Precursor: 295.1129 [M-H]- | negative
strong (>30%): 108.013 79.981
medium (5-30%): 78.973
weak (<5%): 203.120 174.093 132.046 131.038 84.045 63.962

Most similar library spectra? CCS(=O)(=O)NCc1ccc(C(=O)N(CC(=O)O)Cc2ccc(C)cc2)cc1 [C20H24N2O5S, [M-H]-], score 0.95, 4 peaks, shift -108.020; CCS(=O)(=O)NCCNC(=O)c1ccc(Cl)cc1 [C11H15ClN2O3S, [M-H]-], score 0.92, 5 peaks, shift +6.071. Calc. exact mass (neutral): 296.1195. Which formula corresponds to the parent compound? C14H20N2O3S. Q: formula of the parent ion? C14H19N2O3S-. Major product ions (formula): 108.013 C2H6NO2S-; 79.981 H2NO2S-; 78.973 HNO2S-. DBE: 6. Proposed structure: CCS(=O)(=O)NCc1ccccc1CN1CCCC1=O. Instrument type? Bruker timsTOF Pro 2. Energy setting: 40 eV. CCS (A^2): 168.1.
